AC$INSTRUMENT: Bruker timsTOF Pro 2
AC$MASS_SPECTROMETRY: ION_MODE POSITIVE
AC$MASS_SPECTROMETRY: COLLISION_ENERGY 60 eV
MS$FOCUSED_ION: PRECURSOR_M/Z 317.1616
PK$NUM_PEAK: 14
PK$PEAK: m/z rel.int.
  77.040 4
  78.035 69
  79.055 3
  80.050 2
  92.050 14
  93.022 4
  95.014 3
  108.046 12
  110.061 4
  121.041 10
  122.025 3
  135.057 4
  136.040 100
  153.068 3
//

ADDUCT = [M+H]+
FORMULA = C16H20N4O3
SMILES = COc1ccncc1C(=O)NC1CC(Cn2ccnc2)CC1O
